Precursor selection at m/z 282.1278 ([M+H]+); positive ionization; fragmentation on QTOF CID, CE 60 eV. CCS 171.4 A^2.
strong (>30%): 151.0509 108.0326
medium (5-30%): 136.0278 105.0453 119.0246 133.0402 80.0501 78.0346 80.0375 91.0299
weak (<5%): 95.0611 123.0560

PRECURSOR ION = C13H20N3O2S+
FRAGMENTS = 151.0509 C7H7N2O2+, 136.0278 C6H4N2O2+, 108.0326 C5H4N2O+
FORMULA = C13H19N3O2S
SMILES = Cn1cc(NC(=O)N2CCSC(C)(C)C2)ccc1=O
